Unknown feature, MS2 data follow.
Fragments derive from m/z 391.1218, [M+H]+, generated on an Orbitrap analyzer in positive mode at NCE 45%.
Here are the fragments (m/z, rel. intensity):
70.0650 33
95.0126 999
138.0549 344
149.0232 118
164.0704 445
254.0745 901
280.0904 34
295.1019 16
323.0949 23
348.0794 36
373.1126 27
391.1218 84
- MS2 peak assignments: 348.0794 C19H14N3O2S+; 254.0745 C14H12N3S+; 164.0704 C9H10NO2+; 138.0549 C7H8NO2+; 95.0126 C5H3O2+
- Give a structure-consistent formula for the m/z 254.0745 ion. C14H12N3S+
- What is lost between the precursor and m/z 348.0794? C2H5N
- Neutral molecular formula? C21H18N4O2S
- functional_groups: amide; aniline nitrogen; benzene ring; piperazine; furan; thiophene; pyrimidine
- Give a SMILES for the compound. O=C(c1ccco1)N1CCN(c2ncnc3scc(-c4ccccc4)c23)CC1
